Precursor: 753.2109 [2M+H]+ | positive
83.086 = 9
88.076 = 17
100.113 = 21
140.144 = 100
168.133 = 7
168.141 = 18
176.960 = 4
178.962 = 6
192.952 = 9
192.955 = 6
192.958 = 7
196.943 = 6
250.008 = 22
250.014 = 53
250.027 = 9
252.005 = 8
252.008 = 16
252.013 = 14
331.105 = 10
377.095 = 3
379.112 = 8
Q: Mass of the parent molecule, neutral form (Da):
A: 376.1024
Q: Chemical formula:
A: C16H22ClFN2O3S
Q: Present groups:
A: amide, sulfonamide, benzene ring, aryl fluoride, aryl chloride
Q: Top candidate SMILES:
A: CC(C)(NS(=O)(=O)c1ccc(F)c(Cl)c1)C(=O)NCC1CCCC1
Q: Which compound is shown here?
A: 2-(3-chloro-4-fluorobenzenesulfonamido)-N-(cyclopentylmethyl)-2-methylpropanamide
Q: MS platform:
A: Bruker timsTOF Pro 2
Q: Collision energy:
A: 60 eV
Q: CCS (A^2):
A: 273.6
